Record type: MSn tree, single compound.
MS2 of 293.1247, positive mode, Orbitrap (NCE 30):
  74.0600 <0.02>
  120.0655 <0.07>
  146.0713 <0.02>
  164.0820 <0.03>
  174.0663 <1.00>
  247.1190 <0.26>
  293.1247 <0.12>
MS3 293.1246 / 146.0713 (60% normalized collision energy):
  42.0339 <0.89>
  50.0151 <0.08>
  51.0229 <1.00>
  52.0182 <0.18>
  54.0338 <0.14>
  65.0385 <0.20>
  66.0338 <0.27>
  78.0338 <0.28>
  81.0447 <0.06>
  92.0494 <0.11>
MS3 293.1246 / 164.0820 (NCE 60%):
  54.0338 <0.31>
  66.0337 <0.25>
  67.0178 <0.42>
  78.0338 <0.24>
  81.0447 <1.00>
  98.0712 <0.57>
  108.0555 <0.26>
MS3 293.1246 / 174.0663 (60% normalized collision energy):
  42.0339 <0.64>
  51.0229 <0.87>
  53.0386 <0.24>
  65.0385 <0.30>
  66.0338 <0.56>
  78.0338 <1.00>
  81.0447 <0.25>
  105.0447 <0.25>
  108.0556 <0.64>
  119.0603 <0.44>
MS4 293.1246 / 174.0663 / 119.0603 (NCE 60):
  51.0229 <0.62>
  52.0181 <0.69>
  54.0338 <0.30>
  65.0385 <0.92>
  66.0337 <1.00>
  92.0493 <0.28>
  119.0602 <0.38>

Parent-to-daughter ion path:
C13H17N4O4+, minus C5H9NO4 gives C8H8N3+
C13H17N4O4+, minus C4H9NO3 gives C9H8N3O+, minus C2HNO gives C7H7N2+
{"adduct": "[M+H]+", "formula": "C13H16N4O4", "smiles": "C(=O)(O)C(C)(O)CNC(=O)c1cnc2cc(C)nn2c1C"}
